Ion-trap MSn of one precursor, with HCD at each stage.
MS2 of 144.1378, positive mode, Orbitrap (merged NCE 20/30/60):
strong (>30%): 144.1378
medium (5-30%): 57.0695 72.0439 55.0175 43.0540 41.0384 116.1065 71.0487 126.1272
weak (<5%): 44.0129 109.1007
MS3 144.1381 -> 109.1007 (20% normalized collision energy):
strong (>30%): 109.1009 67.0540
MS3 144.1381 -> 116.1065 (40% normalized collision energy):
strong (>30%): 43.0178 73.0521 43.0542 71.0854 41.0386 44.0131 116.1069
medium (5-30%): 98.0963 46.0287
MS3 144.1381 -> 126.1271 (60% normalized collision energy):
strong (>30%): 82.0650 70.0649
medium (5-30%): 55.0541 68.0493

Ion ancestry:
C8H18NO+ -(H5NO)-> C8H13+
C8H18NO+ -(C2H4)-> C6H14NO+
C8H18NO+ -(H2O)-> C8H16N+
{"adduct": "[M+H]+", "formula": "C8H17NO", "class": "Carboximidic acids", "smiles": "CCCC(CCC)C(N)=O", "name": "Valpromide"}
